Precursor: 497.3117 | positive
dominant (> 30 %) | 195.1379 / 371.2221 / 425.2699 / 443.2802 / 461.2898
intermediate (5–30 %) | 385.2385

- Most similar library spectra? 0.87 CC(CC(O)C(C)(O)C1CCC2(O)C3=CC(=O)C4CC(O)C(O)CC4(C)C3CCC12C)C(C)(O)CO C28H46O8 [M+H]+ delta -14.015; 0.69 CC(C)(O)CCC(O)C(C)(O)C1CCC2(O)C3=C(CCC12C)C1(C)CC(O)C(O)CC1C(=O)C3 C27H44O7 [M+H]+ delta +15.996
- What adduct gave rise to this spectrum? [M+H]+
- Possible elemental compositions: C26H42F2N4OS (-0.6 ppm), C23H41ClN8O2 (+0.7 ppm), C27H44O8 (+1.6 ppm), C29H41FN4S (+1.7 ppm), C18H41ClF4N8O (+3.3 ppm); 57 CHNOPSFCl formulas within 5 ppm
- Provide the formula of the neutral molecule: C27H44O8
- What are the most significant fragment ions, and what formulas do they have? 461.2898 C27H41O6+, 443.2802 C27H39O5+, 425.2699 C27H37O4+, 385.2385 C24H33O4+, 371.2221 C23H31O4+, 195.1379 C12H19O2+
- Which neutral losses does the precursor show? H4O2 (two waters) to 461.2898
- Class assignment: Steroids and steroid derivatives / Bile acids, alcohols and derivatives
- Compound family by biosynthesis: Terpenoids; Steroids; Ecdysteroids
- Deduced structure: CC(O)(CO)CCC(O)C(C)(O)C1CCC2(O)C3=CC(=O)C4CC(O)C(O)CC4(C)C3CCC12C
- Documented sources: Vitex glabrata, Chenopodium quinoa, Vitex pinnata and 1 more
- Which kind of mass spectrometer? Orbitrap ID-X
- Energy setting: NCE 20
